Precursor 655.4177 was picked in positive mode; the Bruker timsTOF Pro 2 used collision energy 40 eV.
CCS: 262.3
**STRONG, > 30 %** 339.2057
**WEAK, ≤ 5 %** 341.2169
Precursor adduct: [2M+Na]+
Neutral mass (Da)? 316.2151
Elemental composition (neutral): C19H28N2O2
